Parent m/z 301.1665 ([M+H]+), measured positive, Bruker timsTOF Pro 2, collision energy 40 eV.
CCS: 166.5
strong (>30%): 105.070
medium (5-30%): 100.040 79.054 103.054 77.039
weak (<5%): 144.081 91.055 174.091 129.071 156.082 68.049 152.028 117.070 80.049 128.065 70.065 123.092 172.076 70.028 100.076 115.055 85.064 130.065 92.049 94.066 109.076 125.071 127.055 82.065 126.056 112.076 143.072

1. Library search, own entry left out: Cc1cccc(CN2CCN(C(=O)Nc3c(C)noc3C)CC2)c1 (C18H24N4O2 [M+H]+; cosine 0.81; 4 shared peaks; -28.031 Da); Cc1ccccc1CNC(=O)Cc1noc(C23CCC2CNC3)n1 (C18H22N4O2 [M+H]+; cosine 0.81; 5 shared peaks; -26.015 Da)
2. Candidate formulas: C9H20N10S (-0.3 ppm), C10H26Cl2N6 (-1.3 ppm), C16H20N4O2 (+2.0 ppm), C10H25ClN4O4 (+9.3 ppm); 25 CHNOPSFCl formulas within 10 ppm
3. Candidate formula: C16H20N4O2
4. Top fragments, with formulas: 105.070 C8H9+; 103.054 C8H7+; 100.040 C4H6NO2+; 79.054 C6H7+; 77.039 C6H5+
5. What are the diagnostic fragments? 91.055 = benzyl/tropylium; 77.039 = phenyl
6. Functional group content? amide, methoxy, benzene ring, pyrrolidine
7. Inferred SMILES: COC1CCN(C(=O)c2cn(CCc3ccccc3)nn2)C1
8. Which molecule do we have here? 4-(3-methoxypyrrolidine-1-carbonyl)-1-(2-phenylethyl)-1H-1,2,3-triazole
